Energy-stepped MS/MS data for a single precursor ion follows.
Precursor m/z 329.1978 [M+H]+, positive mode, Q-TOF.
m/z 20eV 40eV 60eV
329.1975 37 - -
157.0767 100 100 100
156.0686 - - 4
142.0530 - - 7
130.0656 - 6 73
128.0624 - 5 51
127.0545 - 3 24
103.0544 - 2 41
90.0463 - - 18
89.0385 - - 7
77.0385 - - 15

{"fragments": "157.0767 C10H9N2+; 130.0656 C9H8N+; 128.0624 C10H8+; 127.0545 C10H7+; 103.0544 C8H7+; 90.0463 C7H6+; 77.0385 C6H5+", "formula": "C18H24N4O2", "smiles": "N(C(=O)COC)C1CCN(Cc2ccc(-n3cccn3)cc2)CC1"}
